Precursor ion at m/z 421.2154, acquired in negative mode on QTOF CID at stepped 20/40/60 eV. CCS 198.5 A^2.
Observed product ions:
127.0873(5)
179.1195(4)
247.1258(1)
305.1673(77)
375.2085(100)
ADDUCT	[M+HCOO]-
FORMULA	C21H29FN2O3
FRAGMENTS	375.2085 C21H28FN2O3-; 305.1673 C17H22FN2O2-; 179.1195 C10H15N2O-; 127.0873 C6H11N2O-
NEUTRAL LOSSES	CH2O2 (formic acid from the adduct) to 375.2085
GROUPS	amide, benzene ring, piperidine, aryl fluoride
SMILES	CCCC(=O)N1CCCC(C(=O)NC2(c3ccc(F)cc3)CCOCC2)C1
